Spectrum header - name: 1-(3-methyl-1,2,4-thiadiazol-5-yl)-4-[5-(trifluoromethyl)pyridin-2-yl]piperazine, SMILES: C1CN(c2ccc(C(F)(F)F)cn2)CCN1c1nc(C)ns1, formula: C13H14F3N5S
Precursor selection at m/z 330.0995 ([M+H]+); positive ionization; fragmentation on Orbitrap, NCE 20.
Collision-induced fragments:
330.0995: 100 / 189.0634: 23 / 310.0933: 21 / 142.0433: 5 / 91.0541: 4 / 215.0791: 4
